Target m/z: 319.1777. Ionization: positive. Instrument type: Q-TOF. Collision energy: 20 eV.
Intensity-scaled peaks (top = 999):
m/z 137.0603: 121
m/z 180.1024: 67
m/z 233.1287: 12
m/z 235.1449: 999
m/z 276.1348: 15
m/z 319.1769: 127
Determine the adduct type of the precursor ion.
[M+H]+
Elemental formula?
C16H22N4O3
What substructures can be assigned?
amide, tertiary amine, piperazine, furan
Which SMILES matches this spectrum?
Cc1nc(CN2CCN(C(=O)c3occc3C(C)C)CC2)no1
